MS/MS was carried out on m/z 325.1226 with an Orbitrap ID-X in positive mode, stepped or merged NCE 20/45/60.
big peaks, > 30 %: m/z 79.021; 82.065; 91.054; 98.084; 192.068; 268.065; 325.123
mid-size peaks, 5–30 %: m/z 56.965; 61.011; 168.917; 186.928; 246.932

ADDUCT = [M+H-H2O]+
NEUTRAL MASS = 342.1247
FORMULA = C18H19ClN4O
PRECURSOR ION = C18H18ClN4+
CLASS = Organoheterocyclic compounds > Benzodiazepines > Dibenzodiazepines
NAME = Clozapine N-oxide
SMILES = C[N+]1([O-])CCN(C2=Nc3cc(Cl)ccc3Nc3ccccc32)CC1
